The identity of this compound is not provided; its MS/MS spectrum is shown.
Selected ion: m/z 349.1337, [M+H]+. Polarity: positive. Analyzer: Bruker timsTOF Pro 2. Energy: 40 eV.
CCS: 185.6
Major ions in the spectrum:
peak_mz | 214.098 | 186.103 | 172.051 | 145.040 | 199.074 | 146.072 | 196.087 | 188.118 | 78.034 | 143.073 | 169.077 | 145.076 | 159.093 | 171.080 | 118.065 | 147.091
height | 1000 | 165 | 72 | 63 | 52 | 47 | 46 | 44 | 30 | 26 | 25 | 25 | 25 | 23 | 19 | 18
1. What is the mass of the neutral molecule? 348.1256
2. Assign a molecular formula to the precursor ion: C16H21N4O3S+
3. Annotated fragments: 214.098 C12H12N3O+, 186.103 C11H12N3+, 172.051 C9H6N3O+, 146.072 C8H8N3+, 145.040 C8H5N2O+
4. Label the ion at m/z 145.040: C8H5N2O+
5. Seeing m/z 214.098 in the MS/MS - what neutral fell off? C4H9NO2S
6. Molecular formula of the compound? C16H20N4O3S
7. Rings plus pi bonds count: 9
8. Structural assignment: CC(C)c1c(C(=O)NC2CCS(=O)(=O)C2)cnn1-c1ccccn1
